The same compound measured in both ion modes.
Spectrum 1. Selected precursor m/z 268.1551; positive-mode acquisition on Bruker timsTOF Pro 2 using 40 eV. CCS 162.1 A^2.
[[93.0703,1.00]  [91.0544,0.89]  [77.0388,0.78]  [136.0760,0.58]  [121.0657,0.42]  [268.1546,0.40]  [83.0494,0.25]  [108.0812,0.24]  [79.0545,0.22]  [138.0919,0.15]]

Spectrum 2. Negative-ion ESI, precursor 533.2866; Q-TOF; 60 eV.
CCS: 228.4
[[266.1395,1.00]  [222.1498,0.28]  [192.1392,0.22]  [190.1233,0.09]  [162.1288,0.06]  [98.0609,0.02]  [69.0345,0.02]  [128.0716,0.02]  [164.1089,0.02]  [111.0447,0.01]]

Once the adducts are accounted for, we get 267.1478 from 268.1551 as [M+H]+, 267.1469 from 533.2866 as [2M-H]-.
1. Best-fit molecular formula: C14H21NO4
2. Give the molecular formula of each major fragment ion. from the [2M-H]- precursor, 266.1395 C14H20NO4-, 222.1498 C13H20NO2-, 192.1392 C12H18NO-, 190.1233 C12H16NO-, 162.1288 C11H16N-
3. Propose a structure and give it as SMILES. CCC1(C(=O)N2CCC3(CC2)CC3C(=O)O)COC1
